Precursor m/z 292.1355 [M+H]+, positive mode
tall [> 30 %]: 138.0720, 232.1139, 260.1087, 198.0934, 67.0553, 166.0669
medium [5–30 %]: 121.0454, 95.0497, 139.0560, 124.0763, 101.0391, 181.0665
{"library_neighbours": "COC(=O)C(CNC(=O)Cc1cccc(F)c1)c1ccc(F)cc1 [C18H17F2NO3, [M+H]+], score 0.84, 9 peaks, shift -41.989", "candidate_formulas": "C7H20F2N5O3P (+3.6 ppm), C16H18FNO3 (+4.0 ppm), C11H16F3N5O (-8.5 ppm); 21 CHNOPSFCl formulas within 10 ppm", "formula": "C16H18FNO3", "groups": "ester; amide; methoxy; benzene ring; aryl fluoride", "smiles": "C(=O)(NCC(C(=O)OC)c1ccc(F)cc1)C1CC=CC1", "instrument": "Bruker timsTOF Pro 2", "collision_energy": "stepped 20/40/60 eV"}
